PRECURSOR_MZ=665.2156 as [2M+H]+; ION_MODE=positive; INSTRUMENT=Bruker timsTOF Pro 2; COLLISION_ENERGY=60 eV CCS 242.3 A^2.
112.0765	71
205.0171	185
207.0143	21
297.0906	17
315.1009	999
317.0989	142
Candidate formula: C16H17ClN4O2. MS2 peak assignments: 315.1009 C16H16ClN4O+; 205.0171 C10H6ClN2O+; 112.0765 C6H10NO+. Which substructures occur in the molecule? amide, lactam, benzene ring, pyrazole, aryl chloride. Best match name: 1-(2-chlorophenyl)-N-{[(2R)-6-oxopiperidin-2-yl]methyl}-1H-pyrazole-3-carboxamide. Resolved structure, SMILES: O=C1CCCC(CNC(=O)c2ccn(-c3ccccc3Cl)n2)N1.
